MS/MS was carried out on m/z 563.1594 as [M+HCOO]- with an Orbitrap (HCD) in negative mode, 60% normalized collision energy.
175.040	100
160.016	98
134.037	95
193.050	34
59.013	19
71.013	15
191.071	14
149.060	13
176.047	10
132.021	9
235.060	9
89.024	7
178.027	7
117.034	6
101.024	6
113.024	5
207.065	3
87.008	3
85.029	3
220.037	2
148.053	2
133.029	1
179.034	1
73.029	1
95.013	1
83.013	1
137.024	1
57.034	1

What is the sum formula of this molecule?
C22H30O14
Main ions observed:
175.040 C10H7O3-, 160.016 C9H4O3-, 134.037 C8H6O2-
Fingerprint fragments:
59.013 = acetate or sugar cross-ring ion
Which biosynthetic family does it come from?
Shikimates and Phenylpropanoids / Phenylpropanoids (C6-C3)
Assigned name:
Arillatose B
Structure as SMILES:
COc1cc(C=CC(=O)OCC2OC(OC3(CO)OC(CO)C(O)C3O)C(O)C(O)C2O)ccc1O
Organisms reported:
Beta vulgaris
